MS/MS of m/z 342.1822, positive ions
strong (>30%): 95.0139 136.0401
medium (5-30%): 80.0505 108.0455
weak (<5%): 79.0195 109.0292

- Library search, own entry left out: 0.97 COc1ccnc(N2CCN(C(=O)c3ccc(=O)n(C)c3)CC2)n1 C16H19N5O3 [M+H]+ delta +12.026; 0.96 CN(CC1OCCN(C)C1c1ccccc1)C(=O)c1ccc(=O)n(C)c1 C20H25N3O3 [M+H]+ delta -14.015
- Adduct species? [M+H]+
- Exact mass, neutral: 341.1739
- Formulas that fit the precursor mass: C19H23N3O3 (+2.9 ppm), C16H27ClF3NO (+4.7 ppm), C12H28N3O6P (+9.8 ppm); 41 CHNOPSFCl formulas within 10 ppm
- What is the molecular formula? C19H23N3O3
- What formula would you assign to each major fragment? 136.0401 C7H6NO2+; 108.0455 C6H6NO+; 80.0505 C5H6N+; 79.0195 C5H3O+
- Top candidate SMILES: CCOc1ccccc1N1CCN(C(=O)c2ccc(=O)n(C)c2)CC1
- Instrument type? Bruker timsTOF Pro 2
- Collision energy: 60 eV
- Collision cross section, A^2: 188.2
